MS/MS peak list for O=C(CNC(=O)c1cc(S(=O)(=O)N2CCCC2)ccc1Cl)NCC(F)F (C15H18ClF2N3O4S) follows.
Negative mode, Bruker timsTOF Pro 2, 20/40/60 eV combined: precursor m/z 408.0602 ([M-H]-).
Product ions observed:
83.025 2
123.020 11
135.037 4
143.026 79
163.033 100
195.001 3
265.066 4
372.082 5
388.054 22
408.061 67
